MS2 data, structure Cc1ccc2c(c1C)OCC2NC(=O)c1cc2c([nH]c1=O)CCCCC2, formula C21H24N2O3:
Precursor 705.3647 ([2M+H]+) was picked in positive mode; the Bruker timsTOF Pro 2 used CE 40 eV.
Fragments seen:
Less abundant | 67.9885 [C3O2+]	140.1214
Abundant | 147.0802 [C10H11O+]	207.1108 [C11H15N2O2+]	207.1153
